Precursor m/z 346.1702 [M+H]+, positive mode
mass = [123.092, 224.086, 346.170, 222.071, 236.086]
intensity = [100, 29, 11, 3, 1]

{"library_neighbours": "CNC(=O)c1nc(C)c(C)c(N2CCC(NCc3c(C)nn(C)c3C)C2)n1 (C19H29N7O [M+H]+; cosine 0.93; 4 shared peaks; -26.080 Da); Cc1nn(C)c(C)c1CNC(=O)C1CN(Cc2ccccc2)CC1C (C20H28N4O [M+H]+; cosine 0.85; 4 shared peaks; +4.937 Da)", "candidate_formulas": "C17H23N5OS (+1.7 ppm), C15H28N3O2PS (-3.1 ppm), C14H29F2NO2S2 (+6.2 ppm), C17H20FN5O2 (+8.2 ppm); 45 CHNOPSFCl formulas within 10 ppm", "formula": "C17H23N5OS", "fragments": "224.086 C10H14N3OS+, 222.071 C10H12N3OS+, 123.092 C7H11N2+", "smiles": "C(CN(Cc1c(C)nn(C)c1C)c1ncnc2scc(C)c12)OC", "instrument": "Bruker timsTOF Pro 2", "collision_energy": "20 eV", "ccs": "182.3"}
